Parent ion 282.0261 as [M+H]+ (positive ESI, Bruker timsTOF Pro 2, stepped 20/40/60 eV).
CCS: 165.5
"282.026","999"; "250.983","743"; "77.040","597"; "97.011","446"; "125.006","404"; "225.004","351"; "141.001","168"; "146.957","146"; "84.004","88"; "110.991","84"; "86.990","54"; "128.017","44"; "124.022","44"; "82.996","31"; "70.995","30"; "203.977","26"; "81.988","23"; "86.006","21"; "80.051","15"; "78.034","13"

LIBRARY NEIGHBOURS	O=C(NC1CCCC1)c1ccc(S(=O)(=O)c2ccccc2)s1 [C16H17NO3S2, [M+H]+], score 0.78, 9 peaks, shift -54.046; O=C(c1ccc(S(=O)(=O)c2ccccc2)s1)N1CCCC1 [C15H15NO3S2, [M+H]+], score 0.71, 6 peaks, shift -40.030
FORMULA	C12H11NO3S2
DIAGNOSTIC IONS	77.040 = phenyl
SMILES	CNC(=O)c1ccc(S(=O)(=O)c2ccccc2)s1
